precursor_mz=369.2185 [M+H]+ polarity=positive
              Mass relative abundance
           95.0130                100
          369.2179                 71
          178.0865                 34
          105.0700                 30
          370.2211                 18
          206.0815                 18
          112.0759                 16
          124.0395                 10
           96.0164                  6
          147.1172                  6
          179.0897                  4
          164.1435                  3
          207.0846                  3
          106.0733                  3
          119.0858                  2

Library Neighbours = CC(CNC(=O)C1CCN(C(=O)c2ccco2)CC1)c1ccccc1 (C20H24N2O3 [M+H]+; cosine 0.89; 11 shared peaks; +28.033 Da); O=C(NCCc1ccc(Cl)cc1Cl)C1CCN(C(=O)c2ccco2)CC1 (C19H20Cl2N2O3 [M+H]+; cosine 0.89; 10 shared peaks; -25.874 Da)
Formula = C22H28N2O3
Smiles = Cc1cccc(C(C)(C)CNC(=O)C2CCN(C(=O)c3ccco3)CC2)c1
Instrument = Bruker timsTOF Pro 2
Collision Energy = 20/40/60 eV combined
Ccs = 189.7
